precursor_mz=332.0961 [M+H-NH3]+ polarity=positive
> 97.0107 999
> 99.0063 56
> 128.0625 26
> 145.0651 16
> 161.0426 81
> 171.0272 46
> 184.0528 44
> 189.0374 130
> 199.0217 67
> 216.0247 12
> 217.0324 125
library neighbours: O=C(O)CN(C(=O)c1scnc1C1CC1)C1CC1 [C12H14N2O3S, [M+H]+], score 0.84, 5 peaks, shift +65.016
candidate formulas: C17H20N2O4S (+2.9 ppm), C16H22ClFO5 (+4.0 ppm), C12H21ClN6O2S (+5.3 ppm), C12H24ClF2N2O3P (-7.9 ppm); 95 CHNOPSFCl formulas within 10 ppm
formula: C17H20N2O4S
fragments: 217.0324 C12H9O2S+; 199.0217 C12H7OS+; 189.0374 C11H9OS+; 161.0426 C10H9S+; 97.0107 C5H5S+
smiles: COCC(C)(NC(=O)c1cccc(OCc2cccs2)c1)C(N)=O
instrument: Bruker timsTOF Pro 2
collision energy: 40 eV
ccs: 176.2
